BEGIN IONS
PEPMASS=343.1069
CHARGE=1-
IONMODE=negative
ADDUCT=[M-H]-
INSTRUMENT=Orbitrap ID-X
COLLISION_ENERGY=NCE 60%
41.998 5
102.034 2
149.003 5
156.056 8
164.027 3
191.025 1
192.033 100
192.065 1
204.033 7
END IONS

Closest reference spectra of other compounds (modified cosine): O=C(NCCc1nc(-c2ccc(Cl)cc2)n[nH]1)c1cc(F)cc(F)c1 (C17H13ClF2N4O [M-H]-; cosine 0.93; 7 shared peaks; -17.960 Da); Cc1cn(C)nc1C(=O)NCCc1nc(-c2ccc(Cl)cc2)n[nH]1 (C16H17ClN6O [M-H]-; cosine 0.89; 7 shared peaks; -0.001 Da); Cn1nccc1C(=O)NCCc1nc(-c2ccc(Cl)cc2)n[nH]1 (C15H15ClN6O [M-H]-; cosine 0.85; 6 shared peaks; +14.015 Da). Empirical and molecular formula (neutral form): C16H17ClN6O. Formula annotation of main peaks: 204.033 C10H7ClN3-, 192.033 C9H7ClN3-, 156.056 C9H6N3-. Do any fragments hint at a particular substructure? 41.998 = cyanate. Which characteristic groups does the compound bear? amide; benzene ring; pyrazole; aryl chloride. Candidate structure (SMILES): O=C(NCCc1nc(-c2ccc(Cl)cc2)n[nH]1)c1cn(C)nc1C.
